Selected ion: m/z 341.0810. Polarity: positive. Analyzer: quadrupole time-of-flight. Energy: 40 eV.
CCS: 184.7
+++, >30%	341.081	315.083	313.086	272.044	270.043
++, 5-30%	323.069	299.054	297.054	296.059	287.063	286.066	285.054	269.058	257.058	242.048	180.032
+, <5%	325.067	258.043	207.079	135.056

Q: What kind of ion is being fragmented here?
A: [M+H]+
Q: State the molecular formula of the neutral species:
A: C17H13ClN4O2
Q: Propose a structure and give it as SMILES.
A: CC1Oc2ccc(Nc3ncnc4cc(Cl)ccc34)cc2NC1=O
